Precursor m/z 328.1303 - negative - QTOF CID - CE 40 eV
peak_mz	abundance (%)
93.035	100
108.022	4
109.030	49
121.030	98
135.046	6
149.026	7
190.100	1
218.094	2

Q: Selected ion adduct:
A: [M-H]-
Q: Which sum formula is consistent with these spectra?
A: C17H19N3O4
Q: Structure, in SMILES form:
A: O=C(Nc1ccnn1CC1CCOC1)C1COc2ccccc2O1
